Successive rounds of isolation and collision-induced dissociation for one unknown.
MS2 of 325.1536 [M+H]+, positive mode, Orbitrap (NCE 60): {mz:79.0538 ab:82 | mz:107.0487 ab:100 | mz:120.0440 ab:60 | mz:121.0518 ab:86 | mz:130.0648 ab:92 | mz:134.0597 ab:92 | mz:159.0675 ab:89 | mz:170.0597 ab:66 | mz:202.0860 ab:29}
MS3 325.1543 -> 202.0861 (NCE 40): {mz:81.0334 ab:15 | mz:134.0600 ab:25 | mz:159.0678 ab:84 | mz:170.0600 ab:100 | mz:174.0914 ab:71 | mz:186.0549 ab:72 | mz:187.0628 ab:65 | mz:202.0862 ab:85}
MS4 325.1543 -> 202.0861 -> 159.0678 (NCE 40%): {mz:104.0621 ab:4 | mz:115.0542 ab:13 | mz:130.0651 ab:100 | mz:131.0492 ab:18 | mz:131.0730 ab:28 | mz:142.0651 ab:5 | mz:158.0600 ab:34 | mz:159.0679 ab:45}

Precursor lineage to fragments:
C19H21N2O3+ -(C7H9NO)-> C12H12NO2+ -(C2H3O)-> C10H9NO+
Which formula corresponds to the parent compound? C19H20N2O3. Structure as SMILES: COc1ccccc1NC1C=CC(=O)C1Nc1ccccc1OC.
